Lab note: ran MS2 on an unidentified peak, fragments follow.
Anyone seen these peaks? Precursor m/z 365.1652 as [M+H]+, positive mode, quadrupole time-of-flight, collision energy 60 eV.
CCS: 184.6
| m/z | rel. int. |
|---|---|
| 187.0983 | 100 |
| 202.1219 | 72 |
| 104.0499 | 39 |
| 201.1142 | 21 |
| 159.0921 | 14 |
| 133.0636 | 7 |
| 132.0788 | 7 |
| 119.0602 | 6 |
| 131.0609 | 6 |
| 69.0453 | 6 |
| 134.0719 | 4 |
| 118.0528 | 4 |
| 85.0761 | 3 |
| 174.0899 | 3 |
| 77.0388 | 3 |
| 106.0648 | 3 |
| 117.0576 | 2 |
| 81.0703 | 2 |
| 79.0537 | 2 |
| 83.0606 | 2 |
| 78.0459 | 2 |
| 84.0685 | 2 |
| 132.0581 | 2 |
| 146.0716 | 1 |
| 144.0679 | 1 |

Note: [M+H]+ assumed; M = 365.1652 - 1.0073 = 364.1579 Da.
We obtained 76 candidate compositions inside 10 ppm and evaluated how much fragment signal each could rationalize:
C25H20N2O +1.0 ppm, 100%
C17H24N4O3S +2.8 ppm, 100%
C18H17FN8 +5.2 ppm, 100%
Tied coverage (C17H24N4O3S / C25H20N2O). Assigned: C17H24N4O3S | +2.8 ppm | RDBE 8
Which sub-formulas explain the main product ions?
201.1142 C11H13N4+, loss of C6H12O3S
187.0983 C10H11N4+, loss of C7H14O3S
Proposed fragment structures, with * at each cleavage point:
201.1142 *Nc1ccccc1-c1nc(C(C)C)n[nH]1
ID: O=S(=O)(CC1CCCCO1)Nc1ccccc1-c1nc(C(C)C)n[nH]1  FORMULA: C17H24N4O3S
